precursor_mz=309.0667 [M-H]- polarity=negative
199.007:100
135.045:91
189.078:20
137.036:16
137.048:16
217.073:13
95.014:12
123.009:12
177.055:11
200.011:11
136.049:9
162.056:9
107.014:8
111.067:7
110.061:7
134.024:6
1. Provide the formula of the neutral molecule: C12H14N4O4S
2. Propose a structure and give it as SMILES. CCc1n[nH]c(NS(=O)(=O)c2ccc3c(c2)OCCO3)n1
3. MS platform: Bruker timsTOF Pro 2
4. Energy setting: 40 eV
5. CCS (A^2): 171.6
